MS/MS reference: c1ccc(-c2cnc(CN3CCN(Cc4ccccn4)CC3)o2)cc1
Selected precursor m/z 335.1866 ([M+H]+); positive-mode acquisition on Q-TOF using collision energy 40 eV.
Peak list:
92.0495 108 C6H6N+
93.0569 68 C6H7N+
97.0765 230 C5H9N2+
98.0841 999 C5H10N2+
103.0545 851
106.0651 101 C7H8N+
111.0918 75 C6H11N2+
118.0655 157 C8H8N+
119.0494 128
133.0765 303 C8H9N2+
135.0919 131 C8H11N2+
147.0444 406
147.0923 320 C9H11N2+
158.0603 350 C10H8NO+
175.1112 66
190.1346 581 C11H16N3+
